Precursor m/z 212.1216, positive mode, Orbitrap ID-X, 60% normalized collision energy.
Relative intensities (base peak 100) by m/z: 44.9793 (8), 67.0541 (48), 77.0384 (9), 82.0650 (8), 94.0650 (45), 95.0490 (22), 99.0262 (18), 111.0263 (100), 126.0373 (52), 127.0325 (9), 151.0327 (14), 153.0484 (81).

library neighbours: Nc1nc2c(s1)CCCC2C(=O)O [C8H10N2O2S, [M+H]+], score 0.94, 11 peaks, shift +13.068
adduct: [M+H]+
candidate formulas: C10H17N3S (0.0 ppm), C9H19ClFNO (+1.9 ppm), C8H19FNO2P (+2.7 ppm)
formula: C10H17N3S
precursor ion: C10H18N3S+
fragments: 153.0484 C7H9N2S+, 151.0327 C7H7N2S+, 127.0325 C5H7N2S+, 126.0373 C6H8NS+, 67.0541 C5H7+
groups: secondary amine; thiazole
smiles: CCCNC1CCc2nc(N)sc2C1
